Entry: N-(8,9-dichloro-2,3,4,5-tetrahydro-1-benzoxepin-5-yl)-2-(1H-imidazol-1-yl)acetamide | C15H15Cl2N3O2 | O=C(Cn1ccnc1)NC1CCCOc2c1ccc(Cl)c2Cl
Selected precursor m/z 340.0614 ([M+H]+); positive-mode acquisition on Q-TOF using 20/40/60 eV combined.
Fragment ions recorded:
- above 30% of base peak: 340.063 [C15H16Cl2N3O2+], 126.067 [C5H8N3O+]
- 5-30%: 69.045 [C3H5N2+], 145.065 [C10H9O+], 180.034
- below 5%: 215.003 [C10H9Cl2O+], 109.040 [C5H5N2O+], 127.064 [C6H9NO2+], 81.045 [C4H5N2+], 158.977 [C7H5Cl2+], 179.026 [C10H8ClO+]
